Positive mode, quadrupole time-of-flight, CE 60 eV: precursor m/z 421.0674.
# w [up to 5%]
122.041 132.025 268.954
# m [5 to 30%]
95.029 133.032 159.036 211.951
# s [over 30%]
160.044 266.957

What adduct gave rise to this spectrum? [M+H]+
What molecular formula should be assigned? C18H18BrFN4O2
Which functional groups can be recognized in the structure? amide, lactam, benzene ring, piperidine, pyrazole, aryl fluoride, aryl bromide
Structure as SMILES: O=C1CC2(CCN(C(=O)c3nn(-c4ccc(F)cc4)cc3Br)CC2)CN1
Library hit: 8-[4-bromo-1-(4-fluorophenyl)-1H-pyrazole-3-carbonyl]-2,8-diazaspiro[4.5]decan-3-one
